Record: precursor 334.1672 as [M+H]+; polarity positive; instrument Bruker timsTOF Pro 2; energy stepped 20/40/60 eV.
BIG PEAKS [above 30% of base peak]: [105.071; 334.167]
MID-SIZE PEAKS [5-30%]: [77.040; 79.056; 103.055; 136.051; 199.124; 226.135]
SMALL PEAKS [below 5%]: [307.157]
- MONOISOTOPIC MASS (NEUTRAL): 333.1590
- Precursor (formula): C19H20N5O+
- Can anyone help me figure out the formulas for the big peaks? 226.135 C14H16N3+, 199.124 C13H15N2+, 136.051 C6H6N3O+, 105.071 C8H9+, 103.055 C8H7+, 79.056 C6H7+, 77.040 C6H5+
- Formula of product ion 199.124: C13H15N2+
- Interpret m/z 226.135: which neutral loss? C5H4N2O
- Signature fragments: 77.040 = phenyl
- Empirical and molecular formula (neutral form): C19H19N5O
- Index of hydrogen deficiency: 13
- Please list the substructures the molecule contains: amide, benzene ring, imidazole
- Annotation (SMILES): c1cccc(CCn2cnc3c2CCN(C(=O)c2ccnnc2)C3)c1
